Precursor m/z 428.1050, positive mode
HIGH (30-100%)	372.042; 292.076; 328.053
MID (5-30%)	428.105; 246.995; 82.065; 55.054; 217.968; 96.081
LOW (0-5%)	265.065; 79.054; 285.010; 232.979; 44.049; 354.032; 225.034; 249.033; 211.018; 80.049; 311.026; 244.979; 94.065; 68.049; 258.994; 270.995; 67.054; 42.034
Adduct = [M+H]+
Formula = C18H20Cl2FN5O2
Neutral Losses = C4H8 (butene) to 372.042; C5H8O2 (a Boc group, as isobutene + CO2) to 328.053
Smiles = CC(C)(C)OC(=O)N1C2CCC1CN(c1nc(Cl)nc3c(F)c(Cl)ncc13)C2
Name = TERT-BUTYL 3-(2,7-DICHLORO-8-FLUOROPYRIDO[4,3-D]PYRIMIDIN-4-YL)-3,8-DIAZABICYCLO[3.2.1]OCTANE-8-CARBOXYLATE
Instrument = Orbitrap ID-X
Collision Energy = merged NCE 20/30/60
